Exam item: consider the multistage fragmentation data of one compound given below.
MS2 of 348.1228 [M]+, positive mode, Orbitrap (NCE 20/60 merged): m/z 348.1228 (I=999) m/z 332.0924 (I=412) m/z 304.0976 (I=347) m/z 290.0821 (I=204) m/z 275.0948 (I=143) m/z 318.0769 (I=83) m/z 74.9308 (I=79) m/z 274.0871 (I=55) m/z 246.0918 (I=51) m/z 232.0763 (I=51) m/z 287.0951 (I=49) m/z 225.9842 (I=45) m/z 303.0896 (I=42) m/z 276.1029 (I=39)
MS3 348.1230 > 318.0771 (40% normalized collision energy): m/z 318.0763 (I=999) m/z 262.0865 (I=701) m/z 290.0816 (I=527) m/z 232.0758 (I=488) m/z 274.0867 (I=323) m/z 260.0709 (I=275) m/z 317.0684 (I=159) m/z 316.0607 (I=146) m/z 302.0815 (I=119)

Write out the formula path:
C21H18NO4+ -(C2H6)-> C19H12NO4+
1. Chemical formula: C21H18NO4+
2. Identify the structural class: Organoheterocyclic compounds > Quinolines and derivatives > Benzoquinolines
3. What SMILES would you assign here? c1cc2c3cc(OC)c(OC)cc3c[n+](C)c2c2cc3c(cc12)OCO3
4. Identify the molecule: Nitidine
